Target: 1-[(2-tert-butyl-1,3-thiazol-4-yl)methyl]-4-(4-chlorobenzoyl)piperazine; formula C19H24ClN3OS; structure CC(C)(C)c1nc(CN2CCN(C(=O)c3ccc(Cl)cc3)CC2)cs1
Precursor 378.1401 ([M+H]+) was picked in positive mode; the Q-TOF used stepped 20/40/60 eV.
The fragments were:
70.9953 12
98.0065 56 C4H4NS+
111.0003 4 C6H4Cl+
112.0220 6
138.9953 10 C7H4ClO+
154.0693 100 C8H12NS+
378.1410 78 C19H25ClN3OS+
